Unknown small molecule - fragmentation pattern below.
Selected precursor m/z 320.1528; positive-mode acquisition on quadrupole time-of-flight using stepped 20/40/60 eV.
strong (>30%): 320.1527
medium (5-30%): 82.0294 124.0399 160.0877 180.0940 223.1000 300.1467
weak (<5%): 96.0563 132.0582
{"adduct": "[M+H]+", "formula": "C15H18FN5O2", "smiles": "N(CC1CC(F)CN1c1cccnn1)C(=O)c1c(C)noc1C"}
